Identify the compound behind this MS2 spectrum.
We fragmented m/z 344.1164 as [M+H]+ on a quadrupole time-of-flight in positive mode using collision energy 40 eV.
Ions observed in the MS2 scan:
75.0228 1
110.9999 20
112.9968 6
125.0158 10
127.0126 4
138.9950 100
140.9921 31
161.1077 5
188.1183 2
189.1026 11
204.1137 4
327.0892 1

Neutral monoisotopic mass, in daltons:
343.1088
Formula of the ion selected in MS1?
C18H19ClN3O2+
Which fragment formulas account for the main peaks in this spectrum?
189.1026 C11H13N2O+, 138.9950 C7H4ClO+, 110.9999 C6H4Cl+
Neutral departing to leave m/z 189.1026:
C7H6ClNO
Composition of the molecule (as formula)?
C18H18ClN3O2
Tentative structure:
C(=O)(Nc1cc(C(N)=O)ccc1N1CCCC1)c1ccc(Cl)cc1
Which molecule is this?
3-(4-chlorobenzamido)-4-(pyrrolidin-1-yl)benzamide
